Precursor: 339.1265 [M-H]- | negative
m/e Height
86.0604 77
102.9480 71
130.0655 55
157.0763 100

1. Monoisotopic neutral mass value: 340.1342
2. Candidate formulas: C9H19F2N8O2P (+0.3 ppm), C12H22ClF5N2O (-0.9 ppm), C10H18F6N4O2 (+1.1 ppm), C20H21ClN2O (-1.4 ppm), C10H21FN6O4S (+2.6 ppm); 28 CHNOPSFCl formulas within 5 ppm
3. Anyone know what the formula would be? C20H21ClN2O
4. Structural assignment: CC(C)C(=O)NCC(c1ccccc1Cl)c1c[nH]c2ccccc12
5. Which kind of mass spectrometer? Orbitrap ID-X
6. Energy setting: NCE 60%
